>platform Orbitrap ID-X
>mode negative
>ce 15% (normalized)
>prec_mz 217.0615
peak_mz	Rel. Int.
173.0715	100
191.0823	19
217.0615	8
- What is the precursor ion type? [M-H]-
- Formula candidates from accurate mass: C9H12F2N2S (-0.7 ppm), C8H14ClF3O (+1.1 ppm), C11H10N2O3 (-1.7 ppm), C6H11ClN6O (+2.2 ppm), C6H10F4N2O2 (+4.3 ppm); 6 CHNOPSFCl formulas within 5 ppm
- Formula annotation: C11H10N2O3
- The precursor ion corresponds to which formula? C11H9N2O3-
- Note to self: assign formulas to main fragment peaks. 173.0715 C10H9N2O-
- Losses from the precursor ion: CO2 (carbon dioxide) to 173.0715
- Structure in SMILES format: Cc1cccc2c(=O)n(CC(=O)O)cnc12
